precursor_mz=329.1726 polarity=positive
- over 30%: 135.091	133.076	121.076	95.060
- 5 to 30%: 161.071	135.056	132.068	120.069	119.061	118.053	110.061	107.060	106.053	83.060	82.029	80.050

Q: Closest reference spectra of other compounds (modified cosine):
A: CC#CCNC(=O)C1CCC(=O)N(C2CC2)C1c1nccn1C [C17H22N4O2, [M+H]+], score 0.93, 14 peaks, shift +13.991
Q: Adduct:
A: [M+H]+
Q: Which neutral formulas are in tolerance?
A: C13H29FN2O2S2 (-0.4 ppm), C16H20N6O2 (+1.7 ppm), C21H25FS (-2.4 ppm); 45 CHNOPSFCl formulas within 10 ppm
Q: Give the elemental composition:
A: C16H20N6O2
Q: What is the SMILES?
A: Cn1ccnc1C1C(C(=O)Nc2cn[nH]c2)CCC(=O)N1C1CC1
Q: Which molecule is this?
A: (2S,3S)-1-cyclopropyl-2-(1-methyl-1H-imidazol-2-yl)-6-oxo-N-(1H-pyrazol-4-yl)piperidine-3-carboxamide
Q: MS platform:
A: Bruker timsTOF Pro 2
Q: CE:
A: 60 eV
Q: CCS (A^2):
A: 180.8
